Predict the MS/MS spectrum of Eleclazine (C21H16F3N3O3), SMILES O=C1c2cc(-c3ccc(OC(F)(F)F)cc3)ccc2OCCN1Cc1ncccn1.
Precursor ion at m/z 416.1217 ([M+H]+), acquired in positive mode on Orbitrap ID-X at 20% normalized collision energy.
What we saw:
119.085;13
120.055;16 [C6H6N3+]
120.088;6
134.071;2 [C7H8N3+]
136.086;11 [C7H10N3+]
416.122;100 [C21H17F3N3O3+]
